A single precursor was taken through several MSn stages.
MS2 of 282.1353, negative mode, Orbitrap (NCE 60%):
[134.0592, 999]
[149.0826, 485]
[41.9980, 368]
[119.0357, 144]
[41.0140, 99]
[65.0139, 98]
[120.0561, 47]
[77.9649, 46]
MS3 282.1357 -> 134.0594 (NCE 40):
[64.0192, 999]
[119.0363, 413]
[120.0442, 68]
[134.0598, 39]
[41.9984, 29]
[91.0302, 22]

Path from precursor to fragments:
C15H16N5O- -(C9H10NO)-> C6H6N4-
adduct: [M-H]-
formula: C15H17N5O
smiles: CCc1nn(C)c2n[nH]c(NC(=O)c3ccc(C)cc3)c12
